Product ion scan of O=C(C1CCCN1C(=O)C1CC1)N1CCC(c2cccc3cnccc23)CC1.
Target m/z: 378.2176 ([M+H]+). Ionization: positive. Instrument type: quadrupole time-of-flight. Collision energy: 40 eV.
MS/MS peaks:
69.0341; 6 C4H5O+ / 70.0656; 100 C4H8N+ / 138.0924; 93 C8H12NO+ / 166.0874; 5 C9H12NO2+ / 213.1387; 5 C14H17N2+
Ion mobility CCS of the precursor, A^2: 192.1
